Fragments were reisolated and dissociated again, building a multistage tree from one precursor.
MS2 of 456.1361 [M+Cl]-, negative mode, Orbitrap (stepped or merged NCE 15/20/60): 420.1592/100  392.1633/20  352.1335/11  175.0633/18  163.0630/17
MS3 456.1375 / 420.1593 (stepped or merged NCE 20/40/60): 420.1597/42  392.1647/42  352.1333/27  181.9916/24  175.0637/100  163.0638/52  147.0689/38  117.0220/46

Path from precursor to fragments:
C20H27ClN3O5S-, minus ClH gives C20H26N3O5S-
1. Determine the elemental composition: C20H27N3O5S
2. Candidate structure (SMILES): CCC1Oc2ccc(S(=O)(=O)N3CCC(C(=O)N4CCCC4)CC3)cc2NC1=O
3. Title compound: 2-ETHYL-6-{[4-(PYRROLIDINE-1-CARBONYL)PIPERIDIN-1-YL]SULFONYL}-3,4-DIHYDRO-2H-1,4-BENZOXAZIN-3-ONE
